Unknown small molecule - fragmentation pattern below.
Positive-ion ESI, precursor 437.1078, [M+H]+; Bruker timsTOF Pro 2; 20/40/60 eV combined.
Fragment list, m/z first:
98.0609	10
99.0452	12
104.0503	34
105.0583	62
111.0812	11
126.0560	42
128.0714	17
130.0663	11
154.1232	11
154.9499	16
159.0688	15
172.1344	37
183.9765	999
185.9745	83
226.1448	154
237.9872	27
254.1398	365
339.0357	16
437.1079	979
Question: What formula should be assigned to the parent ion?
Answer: C20H26BrN2O4+
Question: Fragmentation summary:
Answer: 254.1398 C13H20NO4+, 226.1448 C12H20NO3+, 183.9765 C7H7BrN+
Question: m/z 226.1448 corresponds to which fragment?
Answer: C12H20NO3+
Question: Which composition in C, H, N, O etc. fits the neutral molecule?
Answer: C20H25BrN2O4
Question: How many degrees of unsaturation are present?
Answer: 9
Question: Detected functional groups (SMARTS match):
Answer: amide; lactam; benzene ring; aryl bromide
Question: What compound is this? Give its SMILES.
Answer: O=C(C1CC(=O)N(c2cccc(Br)c2)C1)N1CCOCC2(CCOCC2)C1
